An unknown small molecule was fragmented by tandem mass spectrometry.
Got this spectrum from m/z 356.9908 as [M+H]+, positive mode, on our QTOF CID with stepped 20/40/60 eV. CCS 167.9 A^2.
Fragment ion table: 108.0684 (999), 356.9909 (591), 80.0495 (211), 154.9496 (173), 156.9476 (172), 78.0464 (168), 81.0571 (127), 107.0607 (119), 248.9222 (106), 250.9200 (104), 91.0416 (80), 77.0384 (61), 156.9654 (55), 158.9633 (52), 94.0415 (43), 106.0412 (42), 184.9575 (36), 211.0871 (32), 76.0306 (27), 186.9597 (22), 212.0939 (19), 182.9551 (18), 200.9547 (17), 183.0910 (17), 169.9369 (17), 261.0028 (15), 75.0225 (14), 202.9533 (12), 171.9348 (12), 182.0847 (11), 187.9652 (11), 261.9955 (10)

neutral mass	355.9830
precursor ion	C13H14BrN2O3S+
diagnostic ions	77.0384 = phenyl
formula	C13H13BrN2O3S
rdbe	8
smiles	COc1ccc(Br)cc1S(=O)(=O)Nc1ncccc1C
